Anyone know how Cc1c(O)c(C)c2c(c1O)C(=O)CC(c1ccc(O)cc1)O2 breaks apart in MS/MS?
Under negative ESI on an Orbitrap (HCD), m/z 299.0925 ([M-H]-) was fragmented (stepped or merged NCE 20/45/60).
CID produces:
big peaks, >30%: 299.0930, 179.0343, 119.0495
mid-size peaks, 5-30%: 135.0444, 111.0445, 79.0183
small peaks, <5%: 205.0499, 193.0498, 151.0392, 123.0444, 93.0339, 91.0546
